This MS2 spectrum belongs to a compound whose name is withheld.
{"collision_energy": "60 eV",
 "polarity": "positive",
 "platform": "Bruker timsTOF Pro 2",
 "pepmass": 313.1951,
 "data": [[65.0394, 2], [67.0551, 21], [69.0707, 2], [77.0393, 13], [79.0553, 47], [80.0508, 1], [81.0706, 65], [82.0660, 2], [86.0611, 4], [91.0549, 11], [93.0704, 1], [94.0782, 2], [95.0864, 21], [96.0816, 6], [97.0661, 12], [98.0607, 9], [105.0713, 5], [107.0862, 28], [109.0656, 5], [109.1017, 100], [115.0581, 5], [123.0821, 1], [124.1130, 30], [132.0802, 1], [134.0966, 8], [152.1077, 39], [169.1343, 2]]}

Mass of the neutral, [M+H]+ basis: 313.1951 - 1.0073 = 312.1878 Da
Accurate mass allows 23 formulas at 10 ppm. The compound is C16H28N2O2S (+2.2 ppm, 4 rings plus double bonds).
With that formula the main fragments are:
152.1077 C9H14NO+, loss of C7H15NOS
124.1130 C8H14N+, loss of C8H15NO2S
109.1017 C8H13+, loss of C8H16N2O2S
81.0706 C6H9+, loss of C10H20N2O2S
79.0553 C6H7+, loss of C10H22N2O2S
Which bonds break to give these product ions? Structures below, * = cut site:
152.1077 *C(=O)N1CCC2CCCCC21
124.1130 *N1CCC2CCCCC21
109.1017 *CCC1CCCCC1*
81.0706 *C1CCCCC1*
Best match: C1CN(C(=O)NCC2(SC)CCOCC2)C2CCCCC12 [C16H28N2O2S]
Other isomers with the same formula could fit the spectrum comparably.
